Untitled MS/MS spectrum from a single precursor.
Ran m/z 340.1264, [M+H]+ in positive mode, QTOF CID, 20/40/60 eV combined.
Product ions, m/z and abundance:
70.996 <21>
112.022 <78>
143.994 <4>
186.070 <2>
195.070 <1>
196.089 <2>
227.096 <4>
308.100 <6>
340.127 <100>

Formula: C14H21N5OS2
Smiles: COCCc1nsc(N2CCN(Cc3csc(C)n3)CC2)n1
